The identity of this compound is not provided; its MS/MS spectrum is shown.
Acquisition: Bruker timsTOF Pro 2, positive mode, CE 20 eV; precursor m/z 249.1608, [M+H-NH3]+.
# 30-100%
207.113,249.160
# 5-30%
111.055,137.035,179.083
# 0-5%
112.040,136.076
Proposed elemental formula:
C14H23N3O2
What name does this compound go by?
2-amino-2-methyl-N-(5-propoxypyridin-3-yl)pentanamide
Suggested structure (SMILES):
CCCOc1cncc(NC(=O)C(C)(N)CCC)c1
